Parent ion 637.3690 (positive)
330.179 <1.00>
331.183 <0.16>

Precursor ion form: [2M+Na]+
Elemental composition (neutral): C16H25N3O3
Fragment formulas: 330.179 C16H25N3NaO3+
How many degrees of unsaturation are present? 6
Translate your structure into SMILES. n1c(CC)noc1COCC(=O)N1CC(C)(C)C2CCCC21
Which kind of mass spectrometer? Bruker timsTOF Pro 2
CE: 60 eV
Collision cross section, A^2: 253.7
